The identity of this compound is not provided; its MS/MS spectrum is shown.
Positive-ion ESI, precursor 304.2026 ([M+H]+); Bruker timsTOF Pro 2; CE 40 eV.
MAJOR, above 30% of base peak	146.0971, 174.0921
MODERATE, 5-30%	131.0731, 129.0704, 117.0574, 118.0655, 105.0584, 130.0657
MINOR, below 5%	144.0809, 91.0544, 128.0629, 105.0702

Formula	C17H25N3O2
Smiles	C1CC1c1[nH]c(C2CC2)cc1C(=O)N1CC(O)C(N(C)C)C1
Name	(3S,4S)-1-(2,5-dicyclopropyl-1H-pyrrole-3-carbonyl)-4-(dimethylamino)pyrrolidin-3-ol
